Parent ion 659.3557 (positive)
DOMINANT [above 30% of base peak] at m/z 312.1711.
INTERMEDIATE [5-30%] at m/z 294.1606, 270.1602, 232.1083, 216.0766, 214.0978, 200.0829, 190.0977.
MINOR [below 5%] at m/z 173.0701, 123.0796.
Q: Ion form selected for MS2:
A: [2M+H]+
Q: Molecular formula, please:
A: C18H23N3O3
Q: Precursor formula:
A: C36H47N6O6+
Q: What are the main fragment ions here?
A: 312.1711 C18H22N3O2+, 294.1606 C18H20N3O+, 216.0766 C11H10N3O2+, 200.0829 C11H10N3O+, 190.0977 C10H12N3O+
Q: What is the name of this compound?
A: 2-(1-hydroxycyclohexyl)-N-[3-(5-methyl-2-oxo-2,3-dihydro-1H-imidazol-1-yl)phenyl]acetamide
Q: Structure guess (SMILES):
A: Cc1c[nH]c(=O)n1-c1cccc(NC(=O)CC2(O)CCCCC2)c1
Q: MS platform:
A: Bruker timsTOF Pro 2
Q: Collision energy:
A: 60 eV
Q: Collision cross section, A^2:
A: 268.8
